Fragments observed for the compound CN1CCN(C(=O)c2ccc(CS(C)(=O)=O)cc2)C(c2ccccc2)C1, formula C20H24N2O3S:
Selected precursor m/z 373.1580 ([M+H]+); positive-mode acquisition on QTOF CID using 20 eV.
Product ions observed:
Abundant: 240.070 373.159 | Less abundant: 134.097 161.084 254.085 | Low abundance: 197.028
CCS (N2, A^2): 193.9
